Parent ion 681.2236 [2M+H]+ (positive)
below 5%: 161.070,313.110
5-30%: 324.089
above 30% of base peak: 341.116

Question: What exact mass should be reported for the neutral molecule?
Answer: 340.1084
Question: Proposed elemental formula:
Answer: C16H13FN6O2
Question: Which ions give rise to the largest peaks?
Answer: 341.116 C16H14FN6O2+, 324.089 C16H11FN5O2+
Question: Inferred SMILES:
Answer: NC(=O)c1ccc(NC(=O)Cn2nnc(-c3cccc(F)c3)n2)cc1
Question: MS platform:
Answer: Bruker timsTOF Pro 2
Question: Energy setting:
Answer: 20 eV
Question: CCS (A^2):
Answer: 245.7
